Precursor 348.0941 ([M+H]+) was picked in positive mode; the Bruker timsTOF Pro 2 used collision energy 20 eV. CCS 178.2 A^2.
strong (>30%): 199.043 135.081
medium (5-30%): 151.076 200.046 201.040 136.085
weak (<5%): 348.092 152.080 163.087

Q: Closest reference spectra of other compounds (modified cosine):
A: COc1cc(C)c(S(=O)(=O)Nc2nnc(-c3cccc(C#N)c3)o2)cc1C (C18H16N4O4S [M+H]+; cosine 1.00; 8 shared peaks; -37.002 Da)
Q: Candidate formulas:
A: C11H22FNO6S2 (-1.3 ppm), C14H21NO5S2 (+2.0 ppm), C17H12F3N3O2 (-3.9 ppm); 87 CHNOPSFCl formulas within 10 ppm
Q: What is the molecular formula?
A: C14H21NO5S2
Q: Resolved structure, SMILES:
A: COc1cc(C)c(S(=O)(=O)NCC2(S(C)(=O)=O)CC2)cc1C
